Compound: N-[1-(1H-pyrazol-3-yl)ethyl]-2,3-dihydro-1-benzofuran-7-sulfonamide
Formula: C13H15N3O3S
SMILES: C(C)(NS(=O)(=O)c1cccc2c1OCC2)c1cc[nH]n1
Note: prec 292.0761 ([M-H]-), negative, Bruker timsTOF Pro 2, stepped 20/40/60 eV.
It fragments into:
198.023 1.00 <C8H8NO3S->, 134.061 0.08, 77.966 0.08 <NO2S->, 133.053 0.02
